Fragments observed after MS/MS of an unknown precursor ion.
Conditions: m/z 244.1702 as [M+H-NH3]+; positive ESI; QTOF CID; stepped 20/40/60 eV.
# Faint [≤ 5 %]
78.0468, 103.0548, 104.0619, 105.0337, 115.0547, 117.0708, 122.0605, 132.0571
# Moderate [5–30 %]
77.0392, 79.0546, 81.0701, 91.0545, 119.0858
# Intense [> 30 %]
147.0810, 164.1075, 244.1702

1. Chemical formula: C16H24N2O
2. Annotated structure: CC(C)c1ccc(C(=O)NC2CCC(N)CC2)cc1
